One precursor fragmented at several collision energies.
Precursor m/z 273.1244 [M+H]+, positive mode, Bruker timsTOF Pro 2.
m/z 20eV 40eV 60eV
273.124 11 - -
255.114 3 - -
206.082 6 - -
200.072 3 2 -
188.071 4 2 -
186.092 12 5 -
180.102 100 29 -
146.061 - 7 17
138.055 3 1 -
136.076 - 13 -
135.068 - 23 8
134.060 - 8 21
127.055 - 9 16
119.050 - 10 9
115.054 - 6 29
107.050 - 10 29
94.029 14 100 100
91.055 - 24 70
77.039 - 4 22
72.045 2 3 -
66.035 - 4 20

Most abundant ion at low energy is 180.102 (C10H14NO2+); at high energy it is 94.029 (C5H4NO+).
1. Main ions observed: 180.102 C10H14NO2+; 146.061 C9H8NO+; 136.076 C8H10NO+; 135.068 C8H9NO+; 134.060 C8H8NO+; 127.055 C10H7+; 115.054 C9H7+; 107.050 C7H7O+
2. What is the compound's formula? C15H16N2O3
3. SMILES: O=C(c1ccc[nH]1)N1CCOC(c2cccc(O)c2)C1
